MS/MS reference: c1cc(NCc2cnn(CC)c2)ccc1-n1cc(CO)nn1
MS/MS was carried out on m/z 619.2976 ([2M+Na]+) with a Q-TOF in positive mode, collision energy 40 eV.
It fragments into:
above 30% of base peak | 321.1434 [C15H18N6NaO+]
5-30% | 209.1069 221.1099
below 5% | 110.0590 111.0668
CCS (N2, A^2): 255.2
